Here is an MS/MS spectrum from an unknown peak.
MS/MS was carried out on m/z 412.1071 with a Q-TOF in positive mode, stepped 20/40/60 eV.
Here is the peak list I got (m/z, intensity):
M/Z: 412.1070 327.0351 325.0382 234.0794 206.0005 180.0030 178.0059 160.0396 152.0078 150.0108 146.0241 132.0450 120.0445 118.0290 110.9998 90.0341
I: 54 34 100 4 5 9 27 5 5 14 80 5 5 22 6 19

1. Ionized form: [M+H]+
2. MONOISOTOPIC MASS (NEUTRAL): 411.0986
3. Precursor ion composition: C21H19ClN3O4+
4. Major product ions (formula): 325.0382 C17H10ClN2O3+, 178.0059 C9H5ClNO+, 146.0241 C8H4NO2+, 118.0290 C7H4NO+, 90.0341 C6H4N+
5. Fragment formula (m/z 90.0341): C6H4N+
6. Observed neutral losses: C4H9NO (morpholine) to 325.0382
7. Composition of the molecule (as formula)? C21H18ClN3O4
8. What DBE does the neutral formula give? 14
9. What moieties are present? amide; benzene ring; morpholine; aryl chloride
10. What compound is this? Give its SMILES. O=C(Nc1cccc(C(=O)N2CCOCC2)c1)c1cc(-c2cccc(Cl)c2)no1
